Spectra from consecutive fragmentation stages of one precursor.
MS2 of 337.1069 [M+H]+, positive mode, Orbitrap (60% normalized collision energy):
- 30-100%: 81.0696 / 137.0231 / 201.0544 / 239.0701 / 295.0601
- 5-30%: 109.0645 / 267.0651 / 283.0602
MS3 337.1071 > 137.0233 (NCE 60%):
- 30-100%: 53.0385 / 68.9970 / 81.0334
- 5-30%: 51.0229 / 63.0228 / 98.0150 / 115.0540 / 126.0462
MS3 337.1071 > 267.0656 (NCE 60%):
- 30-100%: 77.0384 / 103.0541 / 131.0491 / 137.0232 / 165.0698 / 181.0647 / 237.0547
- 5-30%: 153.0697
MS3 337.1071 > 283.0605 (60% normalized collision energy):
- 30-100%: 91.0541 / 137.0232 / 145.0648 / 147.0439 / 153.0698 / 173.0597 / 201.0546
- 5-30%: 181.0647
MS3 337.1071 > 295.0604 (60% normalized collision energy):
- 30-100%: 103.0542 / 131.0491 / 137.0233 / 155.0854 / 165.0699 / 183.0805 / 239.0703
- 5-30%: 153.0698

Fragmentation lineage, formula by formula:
C20H17O5+ -(C4H6O)-> C16H11O4+
C20H17O5+ -(C4H6)-> C16H11O5+
C20H17O5+ -(C3H6)-> C17H11O5+
formula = C20H16O5
smiles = CC1(C)C=Cc2c(ccc(-c3coc4cc(O)ccc4c3=O)c2O)O1
name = Glabrone
